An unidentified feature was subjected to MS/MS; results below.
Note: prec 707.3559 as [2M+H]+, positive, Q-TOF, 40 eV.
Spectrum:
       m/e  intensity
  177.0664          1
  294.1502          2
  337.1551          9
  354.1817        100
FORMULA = C20H23N3O3
SMILES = COc1ccc(C2CCN(C(=O)c3ccc(CNC(N)=O)cc3)C2)cc1
NAME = ({4-[3-(4-methoxyphenyl)pyrrolidine-1-carbonyl]phenyl}methyl)urea
